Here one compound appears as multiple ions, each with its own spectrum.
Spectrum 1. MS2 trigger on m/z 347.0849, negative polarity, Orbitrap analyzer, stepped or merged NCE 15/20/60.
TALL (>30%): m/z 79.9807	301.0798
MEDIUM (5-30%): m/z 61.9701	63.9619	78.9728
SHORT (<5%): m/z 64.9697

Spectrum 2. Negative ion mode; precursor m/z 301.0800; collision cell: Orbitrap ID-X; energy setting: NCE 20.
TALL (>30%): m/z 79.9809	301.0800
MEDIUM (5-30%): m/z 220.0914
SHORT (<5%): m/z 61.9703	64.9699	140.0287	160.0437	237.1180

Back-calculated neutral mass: 302.0867 from 347.0849 as [M+HCOO]-, 302.0873 from 301.0800 as [M-H]-.
{"formula": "C11H18N4O2S2", "fragments": "from the [M+HCOO]- precursor, 301.0798 C11H17N4O2S2-; 79.9807 H2NO2S-; 78.9728 HNO2S-; 63.9619 O2S-; 61.9701 NOS-", "smiles": "NS(=O)(=O)CC1CCCN(c2nc(C3CC3)ns2)C1"}
